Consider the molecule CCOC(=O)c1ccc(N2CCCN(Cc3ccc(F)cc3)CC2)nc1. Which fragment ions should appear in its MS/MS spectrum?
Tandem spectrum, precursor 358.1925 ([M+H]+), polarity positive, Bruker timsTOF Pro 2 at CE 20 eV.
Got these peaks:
358.193;100
207.114;57
166.103;21
109.046;11
179.083;6
235.145;6
195.114;4
164.088;4
Ion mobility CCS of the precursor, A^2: 185.0
